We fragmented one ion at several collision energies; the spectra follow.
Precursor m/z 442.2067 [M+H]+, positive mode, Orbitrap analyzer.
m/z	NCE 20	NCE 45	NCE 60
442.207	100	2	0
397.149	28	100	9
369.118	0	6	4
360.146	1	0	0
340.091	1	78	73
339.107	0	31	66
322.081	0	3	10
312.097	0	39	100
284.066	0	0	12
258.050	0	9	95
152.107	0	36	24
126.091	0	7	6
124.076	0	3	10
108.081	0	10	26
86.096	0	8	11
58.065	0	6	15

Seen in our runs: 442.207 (C23H29FN5OS+) tops the low-energy scan, 312.097 (C17H15FN3S+) tops the high-energy scan.
Q: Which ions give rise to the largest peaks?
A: 397.149 C21H22FN4OS+, 340.091 C18H15FN3OS+, 339.107 C18H16FN4S+, 322.081 C18H13FN3S+, 312.097 C17H15FN3S+, 284.066 C15H11FN3S+, 258.050 C13H9FN3S+, 152.107 C9H14NO+
Q: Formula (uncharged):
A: C23H28FN5OS
Q: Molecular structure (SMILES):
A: CN(C)CCCNC(=O)C1CCN(c2nc3ccc(-c4ccccc4F)nc3s2)CC1
Q: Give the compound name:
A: N-[3-(DIMETHYLAMINO)PROPYL]-1-[5-(2-FLUOROPHENYL)-[1,3]THIAZOLO[5,4-B]PYRIDIN-2-YL]PIPERIDINE-4-CARBOXAMIDE
